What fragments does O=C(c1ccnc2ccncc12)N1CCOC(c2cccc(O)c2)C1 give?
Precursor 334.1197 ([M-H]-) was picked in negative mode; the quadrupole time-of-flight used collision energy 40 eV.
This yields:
107.0504(0.090) (C7H7O-);121.0291(0.077) (C7H5O2-);129.0456(1.000) (C8H5N2-);135.0443(0.164) (C8H7O2-);168.0563(0.022) (C10H6N3-);173.0353(0.032);176.0715(0.022) (C10H10NO2-);182.0718(0.028) (C11H8N3-);184.0876(0.057) (C11H10N3-);247.0875(0.025);276.1151(0.028) (C17H14N3O-);334.1212(0.027) (C19H16N3O3-)
CCS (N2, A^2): 188.5
